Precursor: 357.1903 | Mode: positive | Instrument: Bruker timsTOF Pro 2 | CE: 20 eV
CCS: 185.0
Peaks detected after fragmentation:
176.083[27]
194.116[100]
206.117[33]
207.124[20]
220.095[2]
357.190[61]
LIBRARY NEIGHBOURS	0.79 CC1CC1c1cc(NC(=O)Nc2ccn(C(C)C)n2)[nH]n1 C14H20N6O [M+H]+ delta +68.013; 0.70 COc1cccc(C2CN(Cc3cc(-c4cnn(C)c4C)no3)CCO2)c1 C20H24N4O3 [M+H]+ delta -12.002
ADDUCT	[M+H]+
NEUTRAL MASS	356.1824
FORMULA	C17H23F3N4O
FRAGMENTS	207.124 C10H15N4O+, 194.116 C9H15F3N+, 176.083 C9H10N3O+
SMILES	Cc1c(-c2cc(CN(C)C3CCCCC3C(F)(F)F)on2)cnn1C
